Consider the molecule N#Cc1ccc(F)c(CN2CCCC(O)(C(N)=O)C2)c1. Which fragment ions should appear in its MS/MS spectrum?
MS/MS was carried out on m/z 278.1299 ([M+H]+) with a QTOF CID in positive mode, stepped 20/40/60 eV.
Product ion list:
82.0648 (3, C5H8N+), 83.0728 (3, C5H9N+), 107.0294 (25, C7H4F+), 134.0405 (100, C8H5FN+), 163.0674 (4, C9H8FN2+), 217.1138 (3, C13H14FN2+), 233.1090 (42, C13H14FN2O+), 243.0929 (5, C14H12FN2O+), 260.1197 (5, C14H15FN3O+), 278.1304 (60, C14H17FN3O2+)
CCS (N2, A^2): 164.0
